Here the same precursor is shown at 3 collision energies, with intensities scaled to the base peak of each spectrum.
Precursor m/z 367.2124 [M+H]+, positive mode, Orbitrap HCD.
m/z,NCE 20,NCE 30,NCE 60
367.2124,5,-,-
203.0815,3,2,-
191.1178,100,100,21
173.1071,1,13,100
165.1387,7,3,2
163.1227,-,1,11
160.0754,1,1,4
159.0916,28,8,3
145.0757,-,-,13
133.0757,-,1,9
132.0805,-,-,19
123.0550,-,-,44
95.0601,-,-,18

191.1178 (C11H15N2O+) rules the low-energy spectrum, and 173.1071 (C11H13N2+) rules the high-energy one.
1. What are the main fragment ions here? 191.1178 C11H15N2O+; 173.1071 C11H13N2+; 163.1227 C10H15N2+; 159.0916 C10H11N2+; 145.0757 C9H9N2+; 132.0805 C9H10N+; 123.0550 C6H7N2O+; 95.0601 C5H7N2+
2. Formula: C21H26N4O2
3. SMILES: Cn1cc(C(=O)NCCC2C(=O)Nc3ccccc32)c(C2CCCCC2)n1
